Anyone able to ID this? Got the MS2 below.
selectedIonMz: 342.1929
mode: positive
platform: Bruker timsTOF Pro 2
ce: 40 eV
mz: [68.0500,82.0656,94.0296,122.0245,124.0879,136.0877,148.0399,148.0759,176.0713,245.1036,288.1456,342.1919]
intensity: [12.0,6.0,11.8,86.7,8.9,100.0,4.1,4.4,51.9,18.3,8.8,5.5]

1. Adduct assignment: [M+H]+
2. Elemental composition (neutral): C18H23N5O2
3. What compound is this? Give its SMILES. CN(Cc1nnc(C2CC2)n1C)C(=O)c1ccnc(OC2CCC2)c1
